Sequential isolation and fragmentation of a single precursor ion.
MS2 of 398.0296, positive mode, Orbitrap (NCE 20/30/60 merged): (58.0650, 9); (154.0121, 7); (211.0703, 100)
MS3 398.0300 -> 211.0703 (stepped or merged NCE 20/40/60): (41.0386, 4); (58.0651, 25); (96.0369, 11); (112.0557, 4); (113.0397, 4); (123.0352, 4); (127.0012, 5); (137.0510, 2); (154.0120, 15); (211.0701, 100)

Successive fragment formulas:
C17H15Cl2FN3OS+ -(C7H3Cl2NO)-> C10H12FN2S+
ADDUCT	[M+H]+
FORMULA	C17H14Cl2FN3OS
SMILES	CC1CN(C(=O)Nc2ccc(Cl)c(Cl)c2)C(=Nc2ccc(F)cc2)S1
NAME	JR-AB2-011
